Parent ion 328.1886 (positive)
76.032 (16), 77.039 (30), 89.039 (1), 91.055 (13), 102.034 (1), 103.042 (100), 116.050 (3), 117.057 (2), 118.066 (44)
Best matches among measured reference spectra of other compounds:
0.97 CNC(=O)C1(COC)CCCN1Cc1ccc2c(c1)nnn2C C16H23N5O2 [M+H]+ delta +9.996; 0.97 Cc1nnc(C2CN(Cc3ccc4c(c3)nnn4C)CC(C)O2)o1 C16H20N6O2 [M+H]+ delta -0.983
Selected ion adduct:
[M+H]+
Formula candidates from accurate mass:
C14H30ClNO5 (+0.2 ppm), C13H30FN3OS2 (-0.3 ppm), C16H21N7O (+1.7 ppm), C13H25N7OS (-8.6 ppm); 32 CHNOPSFCl formulas within 10 ppm
Empirical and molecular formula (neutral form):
C16H21N7O
Neutral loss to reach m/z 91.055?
C9H15N7O
2D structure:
COC1CN(Cc2ccc3c(c2)nnn3C)CC1c1cn(C)nn1
Instrument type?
Bruker timsTOF Pro 2
CE:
60 eV
CCS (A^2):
182.3
